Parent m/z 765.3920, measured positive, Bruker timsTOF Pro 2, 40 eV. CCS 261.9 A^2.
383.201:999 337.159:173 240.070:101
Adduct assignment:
[2M+H]+
Assigned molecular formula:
C19H30N2O4S
Note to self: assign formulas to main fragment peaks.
240.070 C11H14NO3S+
2D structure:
CCOCC1CCCN(C(=O)c2cccc(S(=O)(=O)N(CC)CC)c2)C1
